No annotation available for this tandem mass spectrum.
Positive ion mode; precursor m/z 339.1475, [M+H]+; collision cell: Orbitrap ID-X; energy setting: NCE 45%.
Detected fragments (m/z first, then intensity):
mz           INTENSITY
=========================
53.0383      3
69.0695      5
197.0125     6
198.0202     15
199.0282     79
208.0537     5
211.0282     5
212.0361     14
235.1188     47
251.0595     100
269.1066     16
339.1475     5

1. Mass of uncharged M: 338.1413
2. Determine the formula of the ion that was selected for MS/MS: C15H23N4O3S+
3. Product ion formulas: 269.1066 C11H17N4O2S+, 251.0595 C10H11N4O2S+, 235.1188 C11H15N4O2+, 212.0361 C7H8N4O2S+, 199.0282 C6H7N4O2S+, 198.0202 C6H6N4O2S+, 197.0125 C6H5N4O2S+, 69.0695 C5H9+
4. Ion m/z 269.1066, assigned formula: C11H17N4O2S+
5. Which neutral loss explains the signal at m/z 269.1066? C4H6O
6. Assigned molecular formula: C15H22N4O3S
7. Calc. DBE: 7
8. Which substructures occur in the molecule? ketone; thioether; imidazole; pyrimidine
9. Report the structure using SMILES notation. CC(=O)C(C)Sc1nc2c(c(=O)[nH]c(=O)n2C)n1CCC(C)C
